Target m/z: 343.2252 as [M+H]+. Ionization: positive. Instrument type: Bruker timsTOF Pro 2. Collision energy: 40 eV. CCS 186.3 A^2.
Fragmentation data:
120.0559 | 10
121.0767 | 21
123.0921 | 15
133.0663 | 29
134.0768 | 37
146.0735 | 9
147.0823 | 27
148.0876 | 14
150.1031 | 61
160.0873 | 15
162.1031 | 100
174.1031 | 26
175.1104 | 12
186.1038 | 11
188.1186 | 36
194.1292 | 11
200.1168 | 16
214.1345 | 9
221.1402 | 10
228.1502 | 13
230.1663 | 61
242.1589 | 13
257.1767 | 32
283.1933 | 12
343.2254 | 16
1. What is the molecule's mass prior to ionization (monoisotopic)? 342.2168
2. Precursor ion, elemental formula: C18H27N6O+
3. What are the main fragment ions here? 230.1663 C14H20N3+; 188.1186 C11H14N3+; 174.1031 C10H12N3+; 162.1031 C9H12N3+; 150.1031 C8H12N3+
4. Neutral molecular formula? C18H26N6O
5. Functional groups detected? methoxy; aniline nitrogen; pyrrolidine
6. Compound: 2-[(3R,4R)-3-cyclopropyl-4-[3-(methoxymethyl)-1H-1,2,4-triazol-5-yl]pyrrolidin-1-yl]-3-(propan-2-yl)pyrazine
7. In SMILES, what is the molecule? c1(C(C)C)nccnc1N1CC(c2nc(COC)n[nH]2)C(C2CC2)C1
